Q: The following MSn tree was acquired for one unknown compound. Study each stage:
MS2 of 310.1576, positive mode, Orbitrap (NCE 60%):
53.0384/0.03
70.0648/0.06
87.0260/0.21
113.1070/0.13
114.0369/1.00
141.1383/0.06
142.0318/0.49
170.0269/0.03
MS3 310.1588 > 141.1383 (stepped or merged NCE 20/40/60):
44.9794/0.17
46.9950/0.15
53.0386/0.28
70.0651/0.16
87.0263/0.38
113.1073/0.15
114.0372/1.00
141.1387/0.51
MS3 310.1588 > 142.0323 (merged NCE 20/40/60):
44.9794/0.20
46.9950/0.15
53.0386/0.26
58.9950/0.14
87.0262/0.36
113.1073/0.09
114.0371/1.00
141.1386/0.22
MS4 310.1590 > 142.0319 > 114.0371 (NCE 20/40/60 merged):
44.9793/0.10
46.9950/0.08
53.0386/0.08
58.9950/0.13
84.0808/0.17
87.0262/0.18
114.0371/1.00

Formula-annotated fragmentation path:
C15H24N3O2S+ -(C7H7NO2S)-> C8H17N2+
C15H24N3O2S+ -(C9H16N2O)-> C6H8NOS+ -(CO)-> C5H8NS+
Precursor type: [M+H]+. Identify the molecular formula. C15H23N3O2S. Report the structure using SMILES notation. Cc1sc(=O)n(CC(=O)N2CCC(N3CCCC3)C2)c1C.
